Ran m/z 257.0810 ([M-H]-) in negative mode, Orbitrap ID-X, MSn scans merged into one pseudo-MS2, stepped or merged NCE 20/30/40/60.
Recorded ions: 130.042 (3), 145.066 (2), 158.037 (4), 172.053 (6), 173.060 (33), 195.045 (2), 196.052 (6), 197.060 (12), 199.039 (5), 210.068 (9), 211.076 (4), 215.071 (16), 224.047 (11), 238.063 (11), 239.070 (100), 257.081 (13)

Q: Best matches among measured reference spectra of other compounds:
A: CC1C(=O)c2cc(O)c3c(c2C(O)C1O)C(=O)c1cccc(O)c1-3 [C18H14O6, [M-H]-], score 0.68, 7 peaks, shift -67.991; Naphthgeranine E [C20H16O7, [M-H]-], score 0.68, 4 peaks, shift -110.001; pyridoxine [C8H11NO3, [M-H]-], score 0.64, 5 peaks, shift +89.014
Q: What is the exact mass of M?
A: 258.0892
Q: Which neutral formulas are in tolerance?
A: C10H14F4O3 (+1.4 ppm), C13H16F2OS (-2.8 ppm), C6H13F3N6S (+3.2 ppm), C15H14O4 (-3.6 ppm), C9H19ClO6 (+4.9 ppm); 14 CHNOPSFCl formulas within 5 ppm
Q: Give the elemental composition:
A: C15H14O4
Q: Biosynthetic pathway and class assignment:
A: Polyketides / Naphthalenes
Q: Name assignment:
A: Beijinchrome D
Q: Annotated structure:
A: CC(=O)c1c(O)cc2cccc3c2c1CC(C)(O)O3
